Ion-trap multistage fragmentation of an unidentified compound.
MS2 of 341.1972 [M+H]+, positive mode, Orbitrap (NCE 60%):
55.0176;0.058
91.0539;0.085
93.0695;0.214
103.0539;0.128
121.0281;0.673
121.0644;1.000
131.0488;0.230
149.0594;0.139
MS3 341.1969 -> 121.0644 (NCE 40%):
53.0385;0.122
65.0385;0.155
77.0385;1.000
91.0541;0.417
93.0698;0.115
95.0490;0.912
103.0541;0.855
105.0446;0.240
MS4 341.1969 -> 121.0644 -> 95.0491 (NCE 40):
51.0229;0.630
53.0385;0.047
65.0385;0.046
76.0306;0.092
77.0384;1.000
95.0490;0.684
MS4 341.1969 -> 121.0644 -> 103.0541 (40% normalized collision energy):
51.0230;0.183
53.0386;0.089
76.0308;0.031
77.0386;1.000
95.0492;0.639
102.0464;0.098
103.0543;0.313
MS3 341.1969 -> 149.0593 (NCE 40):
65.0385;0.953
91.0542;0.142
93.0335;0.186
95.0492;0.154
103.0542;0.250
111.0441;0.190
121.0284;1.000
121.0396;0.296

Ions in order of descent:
C19H25N4O2+ -(C11H16N4O)-> C8H9O+ -(C2H2)-> C6H7O+
C19H25N4O2+ -(C11H16N4O)-> C8H9O+ -(H2O)-> C8H7+
C19H25N4O2+ -(C10H16N4)-> C9H9O2+
{"formula": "C19H24N4O2", "smiles": "CCOc1ccccc1C(=O)N1CCC(c2nc(C3CC3)n[nH]2)CC1", "name": "4-(5-CYCLOPROPYL-4H-1,2,4-TRIAZOL-3-YL)-1-(2-ETHOXYBENZOYL)PIPERIDINE"}
